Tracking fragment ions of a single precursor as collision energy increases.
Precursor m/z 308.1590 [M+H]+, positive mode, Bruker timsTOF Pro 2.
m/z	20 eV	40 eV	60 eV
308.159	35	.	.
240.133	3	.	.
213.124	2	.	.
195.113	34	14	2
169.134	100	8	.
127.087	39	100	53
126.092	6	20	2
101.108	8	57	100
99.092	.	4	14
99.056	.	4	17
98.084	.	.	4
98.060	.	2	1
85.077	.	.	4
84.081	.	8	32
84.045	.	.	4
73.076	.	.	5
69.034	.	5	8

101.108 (C5H13N2+) becomes the base peak at high energy, while 169.134 (C9H17N2O+) holds that role at low energy.
{"fragments": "195.113 C10H15N2O2+, 169.134 C9H17N2O+, 127.087 C6H11N2O+, 126.092 C7H12NO+, 101.108 C5H13N2+, 99.092 C5H11N2+, 99.056 C4H7N2O+, 84.081 C5H10N+", "formula": "C13H20F3N3O2", "smiles": "O=C(NCCC(F)(F)F)N1CCCN(C(=O)C2CC2)CC1"}
